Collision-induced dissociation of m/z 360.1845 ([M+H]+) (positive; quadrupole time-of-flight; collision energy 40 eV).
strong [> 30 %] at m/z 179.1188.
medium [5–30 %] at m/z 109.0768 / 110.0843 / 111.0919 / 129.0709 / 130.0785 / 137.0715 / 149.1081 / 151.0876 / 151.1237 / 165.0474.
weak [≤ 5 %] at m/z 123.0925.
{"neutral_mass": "359.1764", "precursor_ion": "C20H27ClN3O+", "fragments": "179.1188 C10H15N2O+, 165.0474 C10H10Cl+, 151.1237 C9H15N2+, 130.0785 C10H10+, 129.0709 C10H9+, 111.0919 C6H11N2+, 110.0843 C6H10N2+, 109.0768 C6H9N2+", "formula": "C20H26ClN3O", "rdbe": "9", "smiles": "CCn1ccnc1C1OCCCC1NC1CC(c2ccc(Cl)cc2)C1", "name": "(2S,3S)-N-[3-(4-chlorophenyl)cyclobutyl]-2-(1-ethyl-1H-imidazol-2-yl)oxan-3-amine"}
